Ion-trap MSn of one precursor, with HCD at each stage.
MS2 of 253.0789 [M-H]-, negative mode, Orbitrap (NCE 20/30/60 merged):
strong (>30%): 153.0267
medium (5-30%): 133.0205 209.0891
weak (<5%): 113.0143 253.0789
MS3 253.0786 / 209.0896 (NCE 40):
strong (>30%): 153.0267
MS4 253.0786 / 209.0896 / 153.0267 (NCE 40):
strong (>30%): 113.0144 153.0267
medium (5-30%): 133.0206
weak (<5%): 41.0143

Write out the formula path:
C12H11F2N2O2-, minus CO2 gives C11H11F2N2-, minus C4H8 gives C7H3F2N2-
What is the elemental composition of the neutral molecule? C12H12F2N2O2. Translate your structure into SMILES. CC(C)C(C(=O)O)n1cnc2cc(F)c(F)cc21.
